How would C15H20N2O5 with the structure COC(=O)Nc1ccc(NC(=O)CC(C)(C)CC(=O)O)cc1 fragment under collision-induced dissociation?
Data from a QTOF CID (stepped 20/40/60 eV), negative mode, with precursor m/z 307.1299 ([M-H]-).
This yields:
strong (>30%): 231.115 275.104
medium (5-30%): 106.054 133.041 165.067 263.140
weak (<5%): 97.066 105.046 141.056 173.036 204.128
